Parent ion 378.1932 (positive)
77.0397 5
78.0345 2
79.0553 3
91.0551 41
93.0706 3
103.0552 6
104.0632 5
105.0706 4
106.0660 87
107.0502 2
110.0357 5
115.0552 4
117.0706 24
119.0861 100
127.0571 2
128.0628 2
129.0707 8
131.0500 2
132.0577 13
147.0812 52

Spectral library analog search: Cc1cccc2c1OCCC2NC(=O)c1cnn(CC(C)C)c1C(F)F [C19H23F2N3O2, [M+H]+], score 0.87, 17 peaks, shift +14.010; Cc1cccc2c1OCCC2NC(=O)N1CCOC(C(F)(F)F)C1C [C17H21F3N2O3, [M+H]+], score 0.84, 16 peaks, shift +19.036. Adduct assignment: [M+H]+. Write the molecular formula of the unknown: C21H23N5O2. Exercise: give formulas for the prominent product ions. 147.0812 C10H11O+, 119.0861 C9H11+, 117.0706 C9H9+, 106.0660 C7H8N+, 91.0551 C7H7+. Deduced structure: Cc1cccc2c1OCCC2NC(=O)Nc1ccn(CCc2ccncc2)n1. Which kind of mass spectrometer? Bruker timsTOF Pro 2. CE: 60 eV. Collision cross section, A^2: 181.2.
